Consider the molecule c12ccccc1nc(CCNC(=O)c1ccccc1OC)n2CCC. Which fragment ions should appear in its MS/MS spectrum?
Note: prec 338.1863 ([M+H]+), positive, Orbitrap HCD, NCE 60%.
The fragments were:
| peak_mz | abundance | ion |
| --- | --- | --- |
| 145.0758 | 1.00 | C9H9N2+ |
| 135.0438 | 0.99 | C8H7O2+ |
| 187.1230 | 0.92 | C12H15N2+ |
| 95.0488 | 0.08 | C6H7O+ |
| 79.0539 | 0.04 | C6H7+ |
| 105.0444 | 0.03 |  |
